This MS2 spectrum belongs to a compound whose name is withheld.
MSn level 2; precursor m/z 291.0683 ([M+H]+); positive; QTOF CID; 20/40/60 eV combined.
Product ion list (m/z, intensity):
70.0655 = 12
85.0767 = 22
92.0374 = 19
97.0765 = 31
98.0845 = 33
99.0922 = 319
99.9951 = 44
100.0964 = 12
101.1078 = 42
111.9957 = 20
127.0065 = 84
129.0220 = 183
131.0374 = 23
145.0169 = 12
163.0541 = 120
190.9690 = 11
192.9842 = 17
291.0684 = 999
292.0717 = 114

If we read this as [M+H]+, the neutral should be 291.0683 - 1.0073 = 290.0610 Da.
Mass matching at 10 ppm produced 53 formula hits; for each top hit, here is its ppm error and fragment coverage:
C10H15ClN4O2S +2.1 ppm, 89%
C9H15N4O3PS +2.7 ppm, 89%
C8H14N6O2S2 -3.2 ppm, 89%
On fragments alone C10H15ClN4O2S and C8H14N6O2S2 are a draw. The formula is C10H15ClN4O2S (+2.1 ppm, RDBE 5).
Product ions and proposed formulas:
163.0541 C5H11N2O2S+, loss of C5H5ClN2
129.0220 C5H6ClN2+, loss of C5H10N2O2S
127.0065 C5H4ClN2+, loss of C5H12N2O2S
101.1078 C5H13N2+, loss of C5H3ClN2O2S
99.0922 C5H11N2+, loss of C5H5ClN2O2S
98.0845 C5H10N2+, loss of C5H6ClN2O2S
97.0765 C5H9N2+, loss of C5H7ClN2O2S
Fragments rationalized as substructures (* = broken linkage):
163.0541 *S(=O)(=O)N1CCCNCC1
129.0220 *c1cc(Cl)cnc1N
127.0065 *c1cc(Cl)cnc1N
101.1078 *N1CCCNCC1
Compound: 5-chloro-3-(1,4-diazepane-1-sulfonyl)pyridin-2-amine. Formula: C10H15ClN4O2S. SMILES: Nc1ncc(Cl)cc1S(=O)(=O)N1CCCNCC1.
